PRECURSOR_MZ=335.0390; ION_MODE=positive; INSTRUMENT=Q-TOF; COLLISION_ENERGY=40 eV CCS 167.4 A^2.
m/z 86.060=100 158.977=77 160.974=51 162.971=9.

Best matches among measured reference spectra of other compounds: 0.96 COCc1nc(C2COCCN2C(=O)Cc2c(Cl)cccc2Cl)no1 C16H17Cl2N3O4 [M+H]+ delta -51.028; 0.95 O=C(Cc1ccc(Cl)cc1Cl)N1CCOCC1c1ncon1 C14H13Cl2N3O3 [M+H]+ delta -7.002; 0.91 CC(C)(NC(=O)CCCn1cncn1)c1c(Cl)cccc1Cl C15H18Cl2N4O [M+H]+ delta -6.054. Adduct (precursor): [M+H]+. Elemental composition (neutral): C13H16Cl2N2O2S. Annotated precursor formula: C13H17Cl2N2O2S+. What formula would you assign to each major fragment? 158.977 C7H5Cl2+; 86.060 C4H8NO+. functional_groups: amide, thioether, benzene ring, aryl chloride. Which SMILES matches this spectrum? NC(=O)CCCNC(=O)CSCc1ccc(Cl)cc1Cl.
